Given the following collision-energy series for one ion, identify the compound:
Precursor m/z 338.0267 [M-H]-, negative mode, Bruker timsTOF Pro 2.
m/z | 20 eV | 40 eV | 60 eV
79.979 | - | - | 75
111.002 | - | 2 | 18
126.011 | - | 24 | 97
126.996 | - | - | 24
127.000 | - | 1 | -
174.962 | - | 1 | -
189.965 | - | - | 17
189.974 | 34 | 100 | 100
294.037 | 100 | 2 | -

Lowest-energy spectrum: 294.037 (C14H13ClNO2S-) on top. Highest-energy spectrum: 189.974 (C6H5ClNO2S-) on top.
- Annotate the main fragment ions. 294.037 C14H13ClNO2S-; 189.974 C6H5ClNO2S-; 111.002 C6H4Cl-; 79.979 H2NO2S-
- Candidate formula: C15H14ClNO4S
- What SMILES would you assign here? O=C(O)Cc1ccccc1CNS(=O)(=O)c1ccc(Cl)cc1
